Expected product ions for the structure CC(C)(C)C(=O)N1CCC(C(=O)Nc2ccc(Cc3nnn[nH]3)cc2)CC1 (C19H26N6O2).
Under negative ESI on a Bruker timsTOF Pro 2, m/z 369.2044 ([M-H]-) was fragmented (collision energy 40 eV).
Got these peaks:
- +++ (above 30% of base peak): 119.0609, 314.1870, 326.1871
- ++ (5-30%): 100.0759, 146.0717, 166.1238, 172.0511, 194.1188, 225.1025, 369.2052
